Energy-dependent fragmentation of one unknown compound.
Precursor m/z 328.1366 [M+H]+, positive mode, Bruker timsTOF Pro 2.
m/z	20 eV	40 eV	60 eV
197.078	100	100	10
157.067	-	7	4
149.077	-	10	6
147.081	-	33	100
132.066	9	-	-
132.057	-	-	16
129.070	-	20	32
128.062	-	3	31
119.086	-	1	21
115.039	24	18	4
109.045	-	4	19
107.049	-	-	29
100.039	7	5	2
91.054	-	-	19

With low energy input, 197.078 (C11H11F2O+) is the prominent product ion; with high energy input, 147.081 (C10H11O+) is.
FRAGMENTS: 197.078 C11H11F2O+, 147.081 C10H11O+, 132.057 C9H8O+, 129.070 C10H9+, 128.062 C10H8+, 119.086 C9H11+, 115.039 C5H7O3+, 109.045 C7H6F+
FORMULA: C16H19F2NO4
SMILES: COC(=O)CCC(=O)NC1CCCc2cc(OC(F)F)ccc21
NAME: methyl 3-{[6-(difluoromethoxy)-1,2,3,4-tetrahydronaphthalen-1-yl]carbamoyl}propanoate
